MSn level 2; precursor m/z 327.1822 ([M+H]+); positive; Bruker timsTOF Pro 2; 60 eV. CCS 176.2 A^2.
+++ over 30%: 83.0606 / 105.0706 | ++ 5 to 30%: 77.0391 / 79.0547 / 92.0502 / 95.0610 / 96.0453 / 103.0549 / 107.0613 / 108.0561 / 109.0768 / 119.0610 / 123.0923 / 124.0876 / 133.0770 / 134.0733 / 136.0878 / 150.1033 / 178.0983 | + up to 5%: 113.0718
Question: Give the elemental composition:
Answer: C18H22N4O2
Question: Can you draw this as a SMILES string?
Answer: Cc1ccc(CC(=O)NC2CCC(=O)NC2c2cncn2C)cc1
Question: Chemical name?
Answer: N-[(2R,3R)-2-(1-methyl-1H-imidazol-5-yl)-6-oxopiperidin-3-yl]-2-(4-methylphenyl)acetamide
